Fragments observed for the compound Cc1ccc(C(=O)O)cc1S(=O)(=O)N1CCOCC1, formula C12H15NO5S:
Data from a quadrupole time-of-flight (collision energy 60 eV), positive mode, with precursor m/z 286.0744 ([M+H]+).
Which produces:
MZ=65.039, height=3
MZ=77.038, height=100, ann=C6H5+
MZ=79.055, height=14, ann=C6H7+
MZ=86.060, height=27, ann=C4H8NO+
MZ=89.039, height=23, ann=C7H5+
MZ=90.047, height=2, ann=C7H6+
MZ=91.054, height=14, ann=C7H7+
MZ=105.033, height=2, ann=C7H5O+
MZ=107.049, height=58, ann=C7H7O+
MZ=117.034, height=3, ann=C8H5O+
MZ=134.988, height=3, ann=C7H3OS+
MZ=135.044, height=5, ann=C8H7O2+
CCS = 159.2
